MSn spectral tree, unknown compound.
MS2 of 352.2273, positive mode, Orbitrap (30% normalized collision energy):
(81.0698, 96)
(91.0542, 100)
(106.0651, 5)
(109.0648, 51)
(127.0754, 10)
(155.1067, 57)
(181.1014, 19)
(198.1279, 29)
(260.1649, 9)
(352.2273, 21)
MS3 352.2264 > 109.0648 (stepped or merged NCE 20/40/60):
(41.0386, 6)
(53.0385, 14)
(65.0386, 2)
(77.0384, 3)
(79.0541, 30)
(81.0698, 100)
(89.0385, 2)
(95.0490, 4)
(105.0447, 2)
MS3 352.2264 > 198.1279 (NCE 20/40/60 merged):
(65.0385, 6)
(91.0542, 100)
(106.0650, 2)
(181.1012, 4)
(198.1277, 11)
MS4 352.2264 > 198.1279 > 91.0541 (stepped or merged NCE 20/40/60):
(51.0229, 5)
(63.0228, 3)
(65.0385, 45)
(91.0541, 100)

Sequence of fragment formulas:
C23H30NO2+ -(C16H21NO)-> C7H9O+
C23H30NO2+ -(C9H14O2)-> C14H16N+ -(C7H9N)-> C7H7+
Q: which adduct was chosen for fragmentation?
[M+H]+
What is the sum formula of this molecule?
C23H29NO2
Annotation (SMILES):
CCOC(=O)C1CCC(N(Cc2ccccc2)Cc2ccccc2)CC1
